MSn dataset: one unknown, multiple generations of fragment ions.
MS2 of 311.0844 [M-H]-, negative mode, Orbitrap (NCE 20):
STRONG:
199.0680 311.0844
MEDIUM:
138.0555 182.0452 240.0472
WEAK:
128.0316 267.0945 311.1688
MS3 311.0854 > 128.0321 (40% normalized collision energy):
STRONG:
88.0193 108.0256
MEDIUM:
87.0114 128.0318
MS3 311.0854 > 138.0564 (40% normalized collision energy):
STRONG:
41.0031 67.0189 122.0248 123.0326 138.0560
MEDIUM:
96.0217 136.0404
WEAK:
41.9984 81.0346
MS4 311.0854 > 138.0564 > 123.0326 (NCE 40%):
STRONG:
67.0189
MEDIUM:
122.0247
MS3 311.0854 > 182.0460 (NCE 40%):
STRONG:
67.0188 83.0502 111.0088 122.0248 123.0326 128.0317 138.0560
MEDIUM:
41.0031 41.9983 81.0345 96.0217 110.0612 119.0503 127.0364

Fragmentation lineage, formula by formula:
C14H13F2N2O4- -(C8H9NO4)-> C6H4F2N-
C14H13F2N2O4- -(C7H5F2NO2)-> C7H8NO2- -(CH3)-> C6H5NO2-
C14H13F2N2O4- -(C6H5F2N)-> C8H8NO4-
- Suggest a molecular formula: C14H14F2N2O4
- Suggested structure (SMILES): CN(CC(=O)Nc1cc(F)cc(F)c1)C(=O)C1CC1C(=O)O
